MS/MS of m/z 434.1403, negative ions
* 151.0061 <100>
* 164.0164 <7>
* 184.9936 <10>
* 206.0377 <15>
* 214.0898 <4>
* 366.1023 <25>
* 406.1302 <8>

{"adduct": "[M-H]-", "formula": "C21H21N7O2S", "groups": "amide, benzene ring, indole, thiophene", "smiles": "C1Cc2sc(-n3cnnn3)c(C(=O)NCCNC(=O)c3cc4ccccc4n3C)c2C1", "instrument": "Orbitrap ID-X, MSn scans merged into one pseudo-MS2", "collision_energy": "NCE 15/20/40/60 merged"}
